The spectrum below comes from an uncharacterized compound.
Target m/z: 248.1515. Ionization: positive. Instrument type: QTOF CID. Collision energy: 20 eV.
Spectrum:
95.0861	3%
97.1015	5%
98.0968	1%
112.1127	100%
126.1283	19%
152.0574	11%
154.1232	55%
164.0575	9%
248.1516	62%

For [M+H]+ the neutral molecule weighs 248.1515 - 1.0073 = 247.1442.
Got 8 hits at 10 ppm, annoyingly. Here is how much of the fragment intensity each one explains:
C9H18FN5O2 -0.9 ppm, 90%
C10H22N3O2P -3.0 ppm, 90%
C12H17N5O +3.7 ppm, 100%
C11H22ClN3O -3.7 ppm, 90%
C11H21NO5 +9.1 ppm, 90%
Peak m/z 152.0574 is consistent with C5H6N5O+, a subformula of C12H17N5O but not of C11H21NO5.
Result: C12H17N5O explains the most MS/MS signal at +3.7 ppm, RDBE 7.
Fragments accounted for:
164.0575 C6H6N5O+, loss of C6H12
154.1232 C9H16NO+, loss of C3H2N4
152.0574 C5H6N5O+, loss of C7H12
126.1283 C8H16N+, loss of C4H2N4O
112.1127 C7H14N+, loss of C5H4N4O
97.1015 C7H13+, loss of C5H5N5O
95.0861 C7H11+, loss of C5H7N5O
Here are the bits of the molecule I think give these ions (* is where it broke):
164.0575 *CN(*)C(=O)Cn1cnc(C#N)n1
154.1232 *CC(=O)N1CCCCC1CC
152.0574 *N(*)C(=O)Cn1cnc(C#N)n1
112.1127 *N1CCCCC1CC
Identified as 1-[2-(2-ethylpiperidin-1-yl)-2-oxoethyl]-1H-1,2,4-triazole-3-carbonitrile (C12H17N5O); SMILES: CCC1CCCCN1C(=O)Cn1cnc(C#N)n1
